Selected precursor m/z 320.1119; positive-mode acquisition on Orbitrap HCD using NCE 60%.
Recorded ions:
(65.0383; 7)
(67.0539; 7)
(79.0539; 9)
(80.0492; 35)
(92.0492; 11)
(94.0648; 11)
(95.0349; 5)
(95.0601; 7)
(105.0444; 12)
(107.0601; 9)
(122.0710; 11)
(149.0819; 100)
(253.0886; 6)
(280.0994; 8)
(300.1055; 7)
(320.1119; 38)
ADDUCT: [M+H]+
FORMULA: C15H12F3N5
NAME: N-(3-(trifluoromethyl)phenyl)-6,7-dihydro-5H-cyclopenta(d)(1,2,4)triazolo(1,5-a)pyrimidin-8-amine
SMILES: FC(F)(F)c1cccc(Nc2c3c(nc4ncnn24)CCC3)c1
